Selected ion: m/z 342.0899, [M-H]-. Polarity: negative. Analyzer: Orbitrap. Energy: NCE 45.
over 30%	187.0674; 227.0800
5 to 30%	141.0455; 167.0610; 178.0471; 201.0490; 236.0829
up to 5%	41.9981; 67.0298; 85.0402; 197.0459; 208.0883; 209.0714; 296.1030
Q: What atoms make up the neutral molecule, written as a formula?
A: C15H16F3N3OS
Q: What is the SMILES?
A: O=C(NCCc1c(C(F)(F)F)[nH]c2ccccc12)C1CSCN1
